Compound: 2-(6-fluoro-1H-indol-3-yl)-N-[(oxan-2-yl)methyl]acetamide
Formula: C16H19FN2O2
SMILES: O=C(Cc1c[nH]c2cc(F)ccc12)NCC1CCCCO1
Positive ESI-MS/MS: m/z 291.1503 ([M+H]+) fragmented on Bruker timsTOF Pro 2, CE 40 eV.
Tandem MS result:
81.070(54) = C6H9+
99.081(24) = C6H11O+
116.107(62) = C6H14NO+
148.056(1000) = C9H7FN+
CCS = 168.3
